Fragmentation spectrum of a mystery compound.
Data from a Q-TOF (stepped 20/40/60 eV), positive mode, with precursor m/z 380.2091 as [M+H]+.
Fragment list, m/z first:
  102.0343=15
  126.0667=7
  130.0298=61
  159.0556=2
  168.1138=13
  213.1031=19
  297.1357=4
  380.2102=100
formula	C21H25N5O2
smiles	CC(C)N(C)c1cnn(C2CCCN(C(=O)c3ccc(C#N)cc3)C2)c(=O)c1
name	4-(3-{4-[methyl(propan-2-yl)amino]-6-oxo-1,6-dihydropyridazin-1-yl}piperidine-1-carbonyl)benzonitrile
